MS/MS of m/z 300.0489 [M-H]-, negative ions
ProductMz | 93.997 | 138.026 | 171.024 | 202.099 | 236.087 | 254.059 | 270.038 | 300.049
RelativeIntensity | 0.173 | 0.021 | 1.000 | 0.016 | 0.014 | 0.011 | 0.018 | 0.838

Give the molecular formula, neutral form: C11H15N3O3S2. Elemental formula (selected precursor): C11H14N3O3S2-. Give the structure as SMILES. CNS(=O)(=O)c1ccc(C(=O)NCC2CSC2)cn1. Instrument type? Bruker timsTOF Pro 2. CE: 20 eV. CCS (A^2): 171.1.
